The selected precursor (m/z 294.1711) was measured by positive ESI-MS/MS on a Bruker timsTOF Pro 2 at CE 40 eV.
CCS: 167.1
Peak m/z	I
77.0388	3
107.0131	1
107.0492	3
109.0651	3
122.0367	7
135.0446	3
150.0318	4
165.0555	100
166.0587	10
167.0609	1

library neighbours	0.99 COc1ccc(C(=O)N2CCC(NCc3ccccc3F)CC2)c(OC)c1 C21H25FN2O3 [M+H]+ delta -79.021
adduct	[M+H]+
formula	C16H23NO4
fragments	165.0555 C9H9O3+; 135.0446 C8H7O2+; 122.0367 C7H6O2+
smiles	COc1ccc(C(=O)NC2CCCCC2OC)c(OC)c1
